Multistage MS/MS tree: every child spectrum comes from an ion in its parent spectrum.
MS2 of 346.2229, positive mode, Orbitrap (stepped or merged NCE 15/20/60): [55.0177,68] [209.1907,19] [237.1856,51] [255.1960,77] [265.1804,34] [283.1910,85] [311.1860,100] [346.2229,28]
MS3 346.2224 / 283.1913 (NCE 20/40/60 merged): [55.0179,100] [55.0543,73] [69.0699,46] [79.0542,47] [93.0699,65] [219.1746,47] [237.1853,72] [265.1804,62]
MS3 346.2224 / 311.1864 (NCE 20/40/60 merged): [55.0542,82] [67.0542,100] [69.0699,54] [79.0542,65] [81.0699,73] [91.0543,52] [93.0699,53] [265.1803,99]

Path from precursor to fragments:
C17H32NO6+, minus CH5NO2 gives C16H27O4+
C17H32NO6+, minus H5NO gives C17H27O5+
{"adduct": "[M+NH4]+", "formula": "C17H28O6", "class": "Tricarboxylic acids and derivatives", "smiles": "CCCCCCCCCCC(C(=O)O)C1(C(=O)O)CCC(=O)O1", "name": "Spiculisporic acid"}
